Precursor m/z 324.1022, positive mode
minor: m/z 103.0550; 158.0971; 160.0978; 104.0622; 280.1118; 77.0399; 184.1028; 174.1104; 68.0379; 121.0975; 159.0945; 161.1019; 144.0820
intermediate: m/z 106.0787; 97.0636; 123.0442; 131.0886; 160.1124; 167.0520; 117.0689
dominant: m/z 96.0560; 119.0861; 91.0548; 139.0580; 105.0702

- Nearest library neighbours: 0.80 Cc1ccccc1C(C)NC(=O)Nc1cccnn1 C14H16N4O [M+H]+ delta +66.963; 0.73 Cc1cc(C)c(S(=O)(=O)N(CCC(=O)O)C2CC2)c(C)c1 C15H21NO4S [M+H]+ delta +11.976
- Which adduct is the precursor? [M+H]+
- Suggest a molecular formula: C14H17N3O4S
- What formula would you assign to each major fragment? 167.0520 C9H11OS+, 139.0580 C8H11S+, 119.0861 C9H11+, 117.0689 C9H9+, 106.0787 C8H10+, 105.0702 C8H9+, 103.0550 C8H7+, 96.0560 C4H6N3+
- Any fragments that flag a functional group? 77.0399 = phenyl
- SMILES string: Cc1cc(C)c(S(=O)(=O)Nc2cnn(C)c2C(=O)O)c(C)c1
- Instrument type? Bruker timsTOF Pro 2
- CE: 40 eV
- Collision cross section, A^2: 175.2
